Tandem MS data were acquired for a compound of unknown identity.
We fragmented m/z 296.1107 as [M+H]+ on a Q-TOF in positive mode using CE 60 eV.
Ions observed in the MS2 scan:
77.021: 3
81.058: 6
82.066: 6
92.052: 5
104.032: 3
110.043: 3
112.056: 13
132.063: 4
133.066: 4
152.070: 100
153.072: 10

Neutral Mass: 295.1031
Precursor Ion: C12H17F3NO4+
Fragments: 152.070 C8H10NO2+; 132.063 C6H8F2N+; 104.032 C4H4F2N+; 82.066 C5H8N+; 81.058 C5H7N+
Formula: C12H16F3NO4
Rdbe: 4
Groups: carboxylic acid; carbamate; piperidine; trifluoromethyl
Smiles: O=C(O)C1CC(C(F)(F)F)CCN1C(=O)OCC1CC1
